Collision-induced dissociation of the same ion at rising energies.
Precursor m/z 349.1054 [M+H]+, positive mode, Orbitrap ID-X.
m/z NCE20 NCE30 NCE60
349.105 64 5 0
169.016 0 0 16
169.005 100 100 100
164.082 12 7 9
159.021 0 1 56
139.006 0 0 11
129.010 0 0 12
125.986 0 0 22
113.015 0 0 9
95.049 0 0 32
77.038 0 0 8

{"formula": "C16H17ClN4O3", "smiles": "COc1cc(C(=O)NC2CCN(c3cc(=O)[nH]cn3)C2)ccc1Cl"}
